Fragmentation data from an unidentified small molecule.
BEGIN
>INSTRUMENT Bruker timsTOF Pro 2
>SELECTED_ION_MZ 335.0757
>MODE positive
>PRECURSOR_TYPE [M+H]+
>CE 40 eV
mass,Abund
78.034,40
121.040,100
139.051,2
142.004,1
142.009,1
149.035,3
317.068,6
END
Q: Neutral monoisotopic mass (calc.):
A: 334.0678
Q: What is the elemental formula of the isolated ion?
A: C15H10F3N4O2+
Q: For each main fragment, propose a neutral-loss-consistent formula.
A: 149.035 C7H5N2O2+, 121.040 C6H5N2O+, 78.034 C5H4N+
Q: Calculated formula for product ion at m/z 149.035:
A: C7H5N2O2+
Q: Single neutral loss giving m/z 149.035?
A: C8H5F3N2
Q: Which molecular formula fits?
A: C15H9F3N4O2
Q: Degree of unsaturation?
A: 12
Q: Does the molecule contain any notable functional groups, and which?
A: amide; nitrile; benzene ring; pyridine; trifluoromethyl
Q: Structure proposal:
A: N#Cc1ccc(NC(=O)c2ccc(C(N)=O)cn2)cc1C(F)(F)F
Q: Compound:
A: N2-[4-cyano-3-(trifluoromethyl)phenyl]pyridine-2,5-dicarboxamide
